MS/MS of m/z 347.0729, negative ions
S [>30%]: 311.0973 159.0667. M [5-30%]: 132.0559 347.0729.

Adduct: [M+Cl]-
Formula: C16H16N4OS
Rdbe: 11
Smiles: n1cccc2c(NCC(O)c3ccc(SC)cc3)ncnc12
Instrument: Orbitrap ID-X
Collision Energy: stepped or merged NCE 15/20/60
